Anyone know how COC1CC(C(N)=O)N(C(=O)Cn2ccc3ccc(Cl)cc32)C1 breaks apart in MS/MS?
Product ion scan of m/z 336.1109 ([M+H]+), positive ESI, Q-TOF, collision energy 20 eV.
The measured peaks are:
m/z 164.027, 18 "C9H7ClN+" | 263.095, 23 "C14H16ClN2O+" | 291.090, 100 "C15H16ClN2O2+"
CCS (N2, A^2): 168.3
